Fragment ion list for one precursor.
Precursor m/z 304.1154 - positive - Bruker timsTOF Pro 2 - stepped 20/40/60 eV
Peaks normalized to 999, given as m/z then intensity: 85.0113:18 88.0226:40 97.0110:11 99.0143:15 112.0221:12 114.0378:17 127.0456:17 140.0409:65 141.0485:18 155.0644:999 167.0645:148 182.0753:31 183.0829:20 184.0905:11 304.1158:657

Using [M+H]+, the arithmetic 304.1154 - 1.0073 gives 303.1081 Da for M.
A 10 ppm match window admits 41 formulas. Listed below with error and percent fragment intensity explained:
C10H15F2N7S +1.2 ppm, 100%
C12H21N3O2S2 +2.0 ppm, 100%
C7H16F3N7OS -2.6 ppm, 100%
Fragment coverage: C12H21N3O2S2 equals C10H15F2N7S. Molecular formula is C12H21N3O2S2 (+2.0 ppm, RDBE 4).
Peak-by-peak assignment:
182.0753 C8H12N3S+, loss of C4H10O2S
167.0645 C8H11N2S+, loss of C4H11NO2S
155.0644 C7H11N2S+, loss of C5H11NO2S
140.0409 C6H8N2S+, loss of C6H14NO2S
88.0226 C3H6NS+, loss of C9H16N2O2S
Rough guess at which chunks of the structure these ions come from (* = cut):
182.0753 *N1CCc2nc(N(C)C)sc2C1
167.0645 *CCc1nc(N(C)C)sc1C*
Name: 5-(butane-1-sulfonyl)-N,N-dimethyl-4H,5H,6H,7H-[1,3]thiazolo[5,4-c]pyridin-2-amine; Formula: C12H21N3O2S2; SMILES: CCCCS(=O)(=O)N1CCc2nc(N(C)C)sc2C1
